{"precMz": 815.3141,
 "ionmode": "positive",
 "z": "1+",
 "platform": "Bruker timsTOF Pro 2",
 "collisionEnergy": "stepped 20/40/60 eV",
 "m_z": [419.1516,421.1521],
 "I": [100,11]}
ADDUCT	[2M+Na]+
FORMULA	C21H24N4O2S
RDBE	12
